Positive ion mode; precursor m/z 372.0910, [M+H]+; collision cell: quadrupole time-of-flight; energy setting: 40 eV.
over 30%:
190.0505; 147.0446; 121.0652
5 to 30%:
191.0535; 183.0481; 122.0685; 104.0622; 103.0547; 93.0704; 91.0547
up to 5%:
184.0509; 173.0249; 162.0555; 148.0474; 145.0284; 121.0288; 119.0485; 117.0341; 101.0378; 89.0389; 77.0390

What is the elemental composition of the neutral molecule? C19H17NO5S. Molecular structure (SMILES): o1c(C(=O)NC(C)c2ccc(S(C)(=O)=O)cc2)cc(=O)c2ccccc12.
